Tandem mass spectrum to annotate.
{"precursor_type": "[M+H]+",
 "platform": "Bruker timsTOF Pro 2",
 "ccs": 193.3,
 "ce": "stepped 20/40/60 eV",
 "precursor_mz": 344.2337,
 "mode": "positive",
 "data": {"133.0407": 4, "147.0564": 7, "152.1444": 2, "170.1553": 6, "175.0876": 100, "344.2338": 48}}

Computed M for [M+H]+: 344.2337 - 1.0073 = 343.2264
Neutral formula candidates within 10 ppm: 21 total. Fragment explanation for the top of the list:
C20H29N3O2 +1.3 ppm, 100%
C17H30FN3O3 -2.0 ppm, 7%
C10H27F2N9O2 +2.5 ppm, 89%
Fragment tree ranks C20H29N3O2 first (+1.3 ppm, RDBE 8).
Top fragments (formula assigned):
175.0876 C10H11N2O+, loss of C10H19NO
170.1553 C10H20NO+, loss of C10H10N2O
147.0564 C8H7N2O+, loss of C12H23NO
133.0407 C7H5N2O+, loss of C13H25NO
Fragmentation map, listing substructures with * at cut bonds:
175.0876 *C(=O)Nc1cnc2c(c1)CCCC2
170.1553 *N1CCC(O)C(C2CCCC2)C1
Record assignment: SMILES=O=C(Nc1cnc2c(c1)CCCC2)N1CCC(O)C(C2CCCC2)C1; formula=C20H29N3O2
Chiral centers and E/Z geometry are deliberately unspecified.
